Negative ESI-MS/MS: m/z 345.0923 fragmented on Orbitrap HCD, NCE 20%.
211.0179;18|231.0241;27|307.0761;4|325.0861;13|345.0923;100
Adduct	[M-H]-
Formula	C14H19FN2O5S
Fragments	325.0861 C14H17N2O5S-, 231.0241 C8H8FN2O3S-, 211.0179 C8H7N2O3S-
Smiles	CC(=O)Nc1cc(S(=O)(=O)NC(C)(C)CCC(=O)O)ccc1F
